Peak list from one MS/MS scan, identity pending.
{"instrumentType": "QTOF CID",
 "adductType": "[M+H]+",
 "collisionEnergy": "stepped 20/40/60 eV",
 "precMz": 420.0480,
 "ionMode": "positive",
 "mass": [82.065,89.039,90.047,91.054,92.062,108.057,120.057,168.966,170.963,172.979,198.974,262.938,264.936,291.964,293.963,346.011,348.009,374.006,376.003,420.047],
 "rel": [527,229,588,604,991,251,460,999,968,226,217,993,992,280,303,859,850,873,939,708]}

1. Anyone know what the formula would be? C16H22BrNO5S
2. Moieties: ester; methoxy; sulfonamide; benzene ring; piperidine; aryl bromide
3. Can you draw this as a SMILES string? CCOC(=O)C1CCN(S(=O)(=O)c2cc(Br)c(C)cc2OC)CC1
4. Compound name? ethyl 1-(5-bromo-2-methoxy-4-methylbenzenesulfonyl)piperidine-4-carboxylate
